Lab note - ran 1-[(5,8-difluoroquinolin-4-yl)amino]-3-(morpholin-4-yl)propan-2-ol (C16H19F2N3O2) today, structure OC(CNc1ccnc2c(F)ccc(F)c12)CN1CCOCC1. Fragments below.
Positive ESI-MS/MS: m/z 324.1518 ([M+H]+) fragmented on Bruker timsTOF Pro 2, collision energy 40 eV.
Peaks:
mzs: [306.142, 237.084, 220.081, 219.073, 195.073, 193.058, 181.058, 166.047, 144.103, 130.087, 100.076]
intensities: [72, 418, 70, 79, 101, 462, 59, 248, 780, 101, 1000]
annotation: ["C16H18F2N3O+", "C12H11F2N2O+", "C12H10F2N2+", "C12H9F2N2+", "C10H9F2N2+", "C10H7F2N2+", "C9H7F2N2+", "C9H6F2N+", "C7H14NO2+", "C6H12NO2+", "C5H10NO+"]
